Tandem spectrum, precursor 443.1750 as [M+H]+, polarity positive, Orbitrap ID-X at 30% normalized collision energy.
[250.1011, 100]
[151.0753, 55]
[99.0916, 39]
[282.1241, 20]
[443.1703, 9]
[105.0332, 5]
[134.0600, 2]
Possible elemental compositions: C22H26N4O4S (+0.6 ppm), C14H25ClF6N6O (-1.2 ppm), C20H28FN2O6P (+1.9 ppm), C18H32Cl2F4O3 (+2.9 ppm), C19H32F2O5S2 (+4.1 ppm); 111 CHNOPSFCl formulas within 5 ppm. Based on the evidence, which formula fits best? C22H26N4O4S. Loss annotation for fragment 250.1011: C10H11NO3. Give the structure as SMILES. COc1ccc(CNC(=O)N2CCN(Cc3nc(-c4ccco4)cs3)CC2)cc1OC.
